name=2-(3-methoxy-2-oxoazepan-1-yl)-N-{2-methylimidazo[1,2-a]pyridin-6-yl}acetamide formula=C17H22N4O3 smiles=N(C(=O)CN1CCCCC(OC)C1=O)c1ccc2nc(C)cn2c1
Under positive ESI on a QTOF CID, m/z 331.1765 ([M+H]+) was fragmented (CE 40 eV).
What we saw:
98.097:3 128.107:3 148.087:100 160.087:11 174.066:14 331.176:8
